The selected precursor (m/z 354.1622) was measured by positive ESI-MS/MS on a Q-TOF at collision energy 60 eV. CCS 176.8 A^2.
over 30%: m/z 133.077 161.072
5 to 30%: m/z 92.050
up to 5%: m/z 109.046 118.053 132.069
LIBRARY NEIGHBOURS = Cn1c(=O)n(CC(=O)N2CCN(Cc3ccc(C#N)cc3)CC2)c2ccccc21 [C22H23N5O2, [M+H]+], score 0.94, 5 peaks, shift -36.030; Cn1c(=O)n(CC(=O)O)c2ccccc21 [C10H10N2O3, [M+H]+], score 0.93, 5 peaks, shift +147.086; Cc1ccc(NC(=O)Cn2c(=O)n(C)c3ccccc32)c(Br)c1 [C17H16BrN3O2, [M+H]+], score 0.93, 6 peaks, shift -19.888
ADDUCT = [M+H]+
CANDIDATE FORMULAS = C17H21F2N3O3 (-0.5 ppm), C19H25ClFNO2 (-2.4 ppm), C20H20FN3O2 (+2.7 ppm); 53 CHNOPSFCl formulas within 10 ppm
FORMULA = C20H20FN3O2
FRAGMENTS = 109.046 C7H6F+
NAME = 1-{2-[2-(3-fluorophenyl)pyrrolidin-1-yl]-2-oxoethyl}-3-methyl-2,3-dihydro-1H-1,3-benzodiazol-2-one
SMILES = Cn1c(=O)n(CC(=O)N2CCCC2c2cccc(F)c2)c2ccccc21
